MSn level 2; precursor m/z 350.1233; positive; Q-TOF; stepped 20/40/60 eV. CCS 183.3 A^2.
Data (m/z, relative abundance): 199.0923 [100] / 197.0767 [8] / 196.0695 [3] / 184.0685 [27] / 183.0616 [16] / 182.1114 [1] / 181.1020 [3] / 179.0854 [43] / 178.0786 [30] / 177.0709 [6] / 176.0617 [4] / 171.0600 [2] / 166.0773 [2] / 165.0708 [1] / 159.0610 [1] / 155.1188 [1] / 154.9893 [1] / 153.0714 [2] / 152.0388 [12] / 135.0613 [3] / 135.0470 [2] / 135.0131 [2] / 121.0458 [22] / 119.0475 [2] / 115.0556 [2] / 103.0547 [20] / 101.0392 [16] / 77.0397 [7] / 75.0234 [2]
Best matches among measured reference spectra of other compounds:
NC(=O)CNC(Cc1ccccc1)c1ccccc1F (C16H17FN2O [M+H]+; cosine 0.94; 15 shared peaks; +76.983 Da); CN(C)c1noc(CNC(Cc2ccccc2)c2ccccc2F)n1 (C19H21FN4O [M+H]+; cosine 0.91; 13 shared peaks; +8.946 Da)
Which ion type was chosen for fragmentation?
[M+H]+
Chemical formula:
C18H20FNO3S
Substructures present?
amide; sulfone; benzene ring; aryl fluoride
Give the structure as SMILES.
CCS(=O)(=O)CC(=O)NC(Cc1ccccc1)c1ccccc1F
What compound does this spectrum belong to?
2-(ethanesulfonyl)-N-[1-(2-fluorophenyl)-2-phenylethyl]acetamide
